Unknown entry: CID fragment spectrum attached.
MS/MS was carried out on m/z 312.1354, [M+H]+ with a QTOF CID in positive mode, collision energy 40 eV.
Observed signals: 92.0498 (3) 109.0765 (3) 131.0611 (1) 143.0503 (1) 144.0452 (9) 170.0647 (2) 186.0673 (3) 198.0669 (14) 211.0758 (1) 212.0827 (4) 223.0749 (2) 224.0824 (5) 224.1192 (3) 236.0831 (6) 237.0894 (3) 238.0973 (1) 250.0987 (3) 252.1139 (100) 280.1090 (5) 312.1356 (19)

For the [M+H]+ case the neutral comes to 312.1354 - 1.0073 = 311.1281 Da.
How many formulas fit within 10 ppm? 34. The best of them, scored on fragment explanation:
C8H19FN7O3P +3.3 ppm, 93%
C17H17N3O3 +3.6 ppm, 96%
C10H14FN9O2 +8.6 ppm, 99%
Candidate C17H17N3O3 preferred (+3.6 ppm, RDBE 11); candidates such as C10H14FN9O2 achieve the same coverage only with more heteroatom kinds.
Given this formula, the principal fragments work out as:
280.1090 C16H14N3O2+, loss of methanol (CH4O)
252.1139 C15H14N3O+, loss of C2H4O2
236.0831 C14H10N3O+, loss of C3H8O2
224.0824 C13H10N3O+, loss of C4H8O2
198.0669 C11H8N3O+, loss of C6H10O2
Likely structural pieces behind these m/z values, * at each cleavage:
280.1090 *C(=O)C1CCc2nnc(-c3cc4ccccc4o3)n2CC1
252.1139 *C1CCc2nnc(-c3cc4ccccc4o3)n2CC1
236.0831 *CCc1nnc(-c2cc3ccccc3o2)n1CC*
Structure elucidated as COC(=O)C1CCc2nnc(-c3cc4ccccc4o3)n2CC1; its formula is C17H17N3O3.
